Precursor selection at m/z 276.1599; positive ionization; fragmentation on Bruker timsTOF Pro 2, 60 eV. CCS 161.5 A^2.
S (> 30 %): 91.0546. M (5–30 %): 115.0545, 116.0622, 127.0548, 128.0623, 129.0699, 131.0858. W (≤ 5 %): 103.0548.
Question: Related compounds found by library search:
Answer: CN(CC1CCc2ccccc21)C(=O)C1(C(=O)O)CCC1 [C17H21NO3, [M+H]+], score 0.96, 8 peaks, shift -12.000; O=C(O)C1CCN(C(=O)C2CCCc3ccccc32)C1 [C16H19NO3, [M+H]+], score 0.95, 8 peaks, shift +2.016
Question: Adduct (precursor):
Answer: [M+H]+
Question: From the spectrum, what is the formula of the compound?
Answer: C16H21NO3
Question: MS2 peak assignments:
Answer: 131.0858 C10H11+; 129.0699 C10H9+; 128.0623 C10H8+; 127.0548 C10H7+; 116.0622 C9H8+; 115.0545 C9H7+; 91.0546 C7H7+
Question: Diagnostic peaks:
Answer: 91.0546 = benzyl/tropylium
Question: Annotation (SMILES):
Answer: CN(CC1CCc2ccccc21)C(=O)C(C)(C)C(=O)O
